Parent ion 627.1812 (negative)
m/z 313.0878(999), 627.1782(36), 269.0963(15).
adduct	[2M-H]-
neutral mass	314.0936
formula	C13H18N2O5S
smiles	N(C(C)(C)C)S(=O)(=O)c1ccc(C(=O)NCC(=O)O)cc1
instrument	Bruker timsTOF Pro 2
collision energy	20 eV
ccs	241.9
